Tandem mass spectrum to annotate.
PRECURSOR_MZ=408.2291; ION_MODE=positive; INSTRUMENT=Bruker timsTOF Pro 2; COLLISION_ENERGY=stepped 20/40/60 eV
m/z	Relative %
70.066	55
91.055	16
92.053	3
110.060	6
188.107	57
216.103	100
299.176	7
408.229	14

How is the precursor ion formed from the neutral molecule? [M+H]+. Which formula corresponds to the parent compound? C24H29N3O3. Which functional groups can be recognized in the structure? amide; benzene ring; pyridine; piperidine; pyrrolidine. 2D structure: O=C(Cc1ccccc1)N1CCCC1C(=O)N1CCC(Oc2ncccc2C)CC1. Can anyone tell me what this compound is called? 1-(2-{4-[(3-methylpyridin-2-yl)oxy]piperidine-1-carbonyl}pyrrolidin-1-yl)-2-phenylethan-1-one.
